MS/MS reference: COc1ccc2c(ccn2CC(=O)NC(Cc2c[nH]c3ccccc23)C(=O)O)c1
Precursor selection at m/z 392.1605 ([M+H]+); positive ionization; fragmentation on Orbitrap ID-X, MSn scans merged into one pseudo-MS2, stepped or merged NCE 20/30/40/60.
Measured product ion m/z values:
# S, over 30%
160.076 130.065 117.057
# M, 5 to 30%
145.052 103.054 90.046 89.038 77.038
